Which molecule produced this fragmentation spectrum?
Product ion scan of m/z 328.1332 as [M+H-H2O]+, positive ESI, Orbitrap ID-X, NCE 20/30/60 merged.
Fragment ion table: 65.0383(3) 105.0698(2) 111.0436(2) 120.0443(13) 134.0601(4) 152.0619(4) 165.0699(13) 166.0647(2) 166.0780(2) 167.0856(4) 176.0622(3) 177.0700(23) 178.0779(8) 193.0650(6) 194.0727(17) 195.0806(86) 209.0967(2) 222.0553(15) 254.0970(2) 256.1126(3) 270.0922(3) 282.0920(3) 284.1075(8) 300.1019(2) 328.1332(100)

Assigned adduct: [M+H-H2O]+. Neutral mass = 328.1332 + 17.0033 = 345.1365 Da.
Searched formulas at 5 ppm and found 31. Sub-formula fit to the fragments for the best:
C22H19NO3 0.0 ppm, 99%
C13H21FN5O3P -0.3 ppm, 94%
C12H17F2N7O3 +1.1 ppm, 100%
C16H20N5O2P +3.0 ppm, 92%
C19H20FNO4 -3.3 ppm, 96%
Parsimony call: C22H19NO3 (0.0 ppm, RDBE 14) beats C12H17F2N7O3, which covers the fragments equally but needs more heteroatom kinds.
Candidate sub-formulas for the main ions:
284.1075 C20H14NO+, loss of C2H4O
222.0553 C14H8NO2+, loss of C8H10
193.0650 C14H9O+, loss of C8H9NO
167.0856 C13H11+, loss of C9H7NO2
165.0699 C13H9+, loss of C9H9NO2
152.0619 C12H8+, loss of C10H10NO2
134.0601 C8H8NO+, loss of C14H10O
120.0443 C7H6NO+, loss of C15H12O
65.0383 C5H5+, loss of C17H13NO2
Likely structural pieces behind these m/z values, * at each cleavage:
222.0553 *NC(=O)c1ccccc1C(=O)c1ccccc1
134.0601 *Nc1ccccc1OCC
The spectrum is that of 2-benzoyl-N-(2-ethoxyphenyl)benzamide, C22H19NO3, SMILES CCOc1ccccc1NC(=O)c1ccccc1C(=O)c1ccccc1.
